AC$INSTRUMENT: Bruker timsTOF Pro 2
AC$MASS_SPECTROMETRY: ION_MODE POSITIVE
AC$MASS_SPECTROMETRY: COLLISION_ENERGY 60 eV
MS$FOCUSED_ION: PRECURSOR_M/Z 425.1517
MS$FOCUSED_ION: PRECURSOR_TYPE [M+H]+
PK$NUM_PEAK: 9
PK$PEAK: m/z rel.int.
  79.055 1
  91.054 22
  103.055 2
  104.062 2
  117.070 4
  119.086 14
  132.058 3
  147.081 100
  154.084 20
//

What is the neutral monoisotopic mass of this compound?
424.1432
Identify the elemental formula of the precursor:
C21H24F3N2O2S+
Which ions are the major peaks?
154.084 C6H11F3N+; 147.081 C10H11O+; 119.086 C9H11+; 117.070 C9H9+; 91.054 C7H7+
Peak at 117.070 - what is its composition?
C9H9+
Product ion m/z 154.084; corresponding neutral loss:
C15H13NO2S
Which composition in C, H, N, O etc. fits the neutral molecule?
C21H23F3N2O2S
RDBE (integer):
10
Annotated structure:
CC(C)c1ccc(C(=O)Nc2sccc2C(=O)N2CCCC(C(F)(F)F)C2)cc1
Identified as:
4-(propan-2-yl)-N-{3-[3-(trifluoromethyl)piperidine-1-carbonyl]thiophen-2-yl}benzamide
